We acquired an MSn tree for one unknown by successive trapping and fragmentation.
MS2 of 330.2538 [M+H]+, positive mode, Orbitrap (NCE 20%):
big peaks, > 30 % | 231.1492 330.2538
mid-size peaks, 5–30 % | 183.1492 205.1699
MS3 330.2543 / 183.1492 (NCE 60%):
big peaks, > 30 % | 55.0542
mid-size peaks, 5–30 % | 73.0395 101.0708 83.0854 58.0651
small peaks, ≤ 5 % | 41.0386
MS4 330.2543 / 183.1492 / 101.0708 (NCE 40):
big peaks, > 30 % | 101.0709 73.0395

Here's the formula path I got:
C20H32N3O+, minus C10H13N gives C10H19N2O+, minus C6H10 gives C4H9N2O+
Empirical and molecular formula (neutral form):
C20H31N3O
Suggested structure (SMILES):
O=C(NCCCN1CCC(c2ccccc2)C1)NC1CCCCC1
